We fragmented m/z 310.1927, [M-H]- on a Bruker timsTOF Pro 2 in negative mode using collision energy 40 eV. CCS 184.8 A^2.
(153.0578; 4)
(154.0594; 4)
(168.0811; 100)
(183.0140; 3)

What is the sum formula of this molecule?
C19H25N3O
Fragmentation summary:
168.0811 C12H10N-, 153.0578 C11H7N-
SMILES:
CCN(CC)C(=O)CN1CC=C(c2c[nH]c3ccccc23)CC1
Identified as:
N,N-diethyl-2-[4-(1H-indol-3-yl)-1,2,3,6-tetrahydropyridin-1-yl]acetamide
